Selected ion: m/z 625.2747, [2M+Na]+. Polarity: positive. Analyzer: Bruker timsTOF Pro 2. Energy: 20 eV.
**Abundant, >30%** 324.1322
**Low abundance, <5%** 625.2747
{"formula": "C16H19N3O3", "fragments": "324.1322 C16H19N3NaO3+"}
